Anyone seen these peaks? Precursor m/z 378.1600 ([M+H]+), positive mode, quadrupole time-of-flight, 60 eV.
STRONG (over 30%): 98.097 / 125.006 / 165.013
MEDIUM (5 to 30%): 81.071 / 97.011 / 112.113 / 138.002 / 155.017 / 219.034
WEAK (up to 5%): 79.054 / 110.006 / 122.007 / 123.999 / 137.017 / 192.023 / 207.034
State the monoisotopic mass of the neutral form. 377.1522
Elemental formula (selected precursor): C17H24N5O3S+
What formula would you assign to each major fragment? 125.006 C6H5OS+, 112.113 C7H14N+, 98.097 C6H12N+
Annotate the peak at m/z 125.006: C6H5OS+
What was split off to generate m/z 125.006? C11H19N5O2
Which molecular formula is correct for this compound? C17H23N5O3S
IHD? 9
Substructures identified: amide; methoxy; thiophene
Connectivity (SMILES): COCc1ccsc1C(=O)Nc1ncn(CC(=O)N2CCCCCC2)n1
Putative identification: N-{1-[2-(azepan-1-yl)-2-oxoethyl]-1H-1,2,4-triazol-3-yl}-3-(methoxymethyl)thiophene-2-carboxamide
